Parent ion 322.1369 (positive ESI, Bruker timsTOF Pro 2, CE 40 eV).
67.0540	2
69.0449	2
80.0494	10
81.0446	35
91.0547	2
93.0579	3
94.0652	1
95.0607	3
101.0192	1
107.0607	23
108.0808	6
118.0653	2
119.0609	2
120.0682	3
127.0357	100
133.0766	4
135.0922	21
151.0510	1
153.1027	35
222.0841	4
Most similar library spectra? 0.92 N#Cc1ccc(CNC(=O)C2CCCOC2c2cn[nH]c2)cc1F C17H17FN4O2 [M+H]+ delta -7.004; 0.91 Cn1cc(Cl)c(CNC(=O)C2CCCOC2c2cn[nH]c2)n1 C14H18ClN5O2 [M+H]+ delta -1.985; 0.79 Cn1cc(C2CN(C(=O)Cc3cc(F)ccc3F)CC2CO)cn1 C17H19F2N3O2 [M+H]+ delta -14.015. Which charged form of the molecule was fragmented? [M+H]+. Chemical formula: C16H17F2N3O2. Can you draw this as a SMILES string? [nH]1cc(C2OCCCC2C(=O)NCc2cc(F)ccc2F)cn1.
